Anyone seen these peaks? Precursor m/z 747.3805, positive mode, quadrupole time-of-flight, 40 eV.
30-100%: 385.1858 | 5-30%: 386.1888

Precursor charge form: [2M+Na]+. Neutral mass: 362.1954. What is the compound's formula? C18H26N4O4.
